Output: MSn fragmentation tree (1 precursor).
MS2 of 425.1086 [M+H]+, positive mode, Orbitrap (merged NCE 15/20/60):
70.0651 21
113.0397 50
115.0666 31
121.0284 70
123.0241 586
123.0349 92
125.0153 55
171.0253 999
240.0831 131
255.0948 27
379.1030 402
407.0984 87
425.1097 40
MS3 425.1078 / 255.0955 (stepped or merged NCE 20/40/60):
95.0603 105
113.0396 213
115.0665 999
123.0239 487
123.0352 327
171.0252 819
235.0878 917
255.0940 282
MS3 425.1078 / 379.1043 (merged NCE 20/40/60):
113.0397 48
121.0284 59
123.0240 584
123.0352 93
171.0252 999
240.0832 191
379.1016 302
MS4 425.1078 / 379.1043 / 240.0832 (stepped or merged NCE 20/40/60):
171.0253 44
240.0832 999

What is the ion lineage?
C20H20ClF2N2O4+, minus CH2O2 gives C19H18ClF2N2O2+, minus C7H6ClN gives C12H12F2NO2+
1. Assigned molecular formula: C20H19ClF2N2O4
2. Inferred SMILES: N1(C(=O)C(O)c2ccccc2Cl)CCN(C(=O)c2ccccc2OC(F)F)CC1
